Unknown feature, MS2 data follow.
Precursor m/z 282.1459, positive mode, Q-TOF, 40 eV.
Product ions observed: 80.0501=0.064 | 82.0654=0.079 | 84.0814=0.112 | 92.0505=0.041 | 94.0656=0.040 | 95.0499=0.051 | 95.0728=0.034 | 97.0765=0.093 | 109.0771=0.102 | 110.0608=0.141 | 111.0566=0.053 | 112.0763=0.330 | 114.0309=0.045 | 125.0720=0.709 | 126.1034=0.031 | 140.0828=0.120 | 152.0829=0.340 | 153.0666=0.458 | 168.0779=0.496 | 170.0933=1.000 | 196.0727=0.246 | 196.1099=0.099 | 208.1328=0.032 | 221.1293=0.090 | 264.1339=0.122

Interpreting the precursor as [M+H]+ gives M = 282.1459 - 1.0073, i.e. 281.1386 Da.
Within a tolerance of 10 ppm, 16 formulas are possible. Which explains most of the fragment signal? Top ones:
C11H24NO5P -2.1 ppm, 80%
C13H19N3O4 +3.8 ppm, 100%
C11H21F2N3OS +4.6 ppm, 81%
C11H16FN7O -5.0 ppm, 92%
Preferred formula C13H19N3O4 -- +3.8 ppm, RDBE 6, strongest fragment support.
Product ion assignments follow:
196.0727 C8H10N3O3+, loss of C5H10O
170.0933 C7H12N3O2+, loss of C6H8O2
168.0779 C7H10N3O2+, loss of C6H10O2
153.0666 C7H9N2O2+, loss of C6H11NO2
152.0829 C7H10N3O+, loss of C6H10O3
125.0720 C6H9N2O+, loss of C7H11NO3
112.0763 C6H10NO+, loss of C7H10N2O3
Our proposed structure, C1(c2n[nH]c(=O)o2)CCN(C(=O)C2CCOC2C)CC1, matches the formula C13H19N3O4.
